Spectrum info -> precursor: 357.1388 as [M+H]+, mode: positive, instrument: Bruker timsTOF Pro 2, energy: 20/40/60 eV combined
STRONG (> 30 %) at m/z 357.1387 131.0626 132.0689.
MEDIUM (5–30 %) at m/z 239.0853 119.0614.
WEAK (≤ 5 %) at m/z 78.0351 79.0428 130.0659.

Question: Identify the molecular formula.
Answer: C18H20N4O2S
Question: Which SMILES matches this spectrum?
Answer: C(c1cnc2ccccn12)N1CCc2ccc(S(=O)(=O)N(C)C)cc21
Question: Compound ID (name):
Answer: 1-({imidazo[1,2-a]pyridin-3-yl}methyl)-N,N-dimethyl-2,3-dihydro-1H-indole-6-sulfonamide
